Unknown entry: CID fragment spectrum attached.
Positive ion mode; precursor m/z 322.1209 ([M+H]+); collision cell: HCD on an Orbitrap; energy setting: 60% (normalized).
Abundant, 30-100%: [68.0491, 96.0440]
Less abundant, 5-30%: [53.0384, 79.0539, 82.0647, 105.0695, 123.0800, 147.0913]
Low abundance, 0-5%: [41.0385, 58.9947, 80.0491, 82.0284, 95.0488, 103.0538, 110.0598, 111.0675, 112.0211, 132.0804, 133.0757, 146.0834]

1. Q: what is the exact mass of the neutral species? 321.1147
2. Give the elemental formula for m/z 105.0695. C8H9+
3. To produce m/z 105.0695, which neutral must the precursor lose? C7H11N3O3S
4. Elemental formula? C15H19N3O3S
5. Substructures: secondary amine, benzene ring
6. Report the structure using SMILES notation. Cc1cc(C)cc(-c2noc(CC3CNCCS3(=O)=O)n2)c1
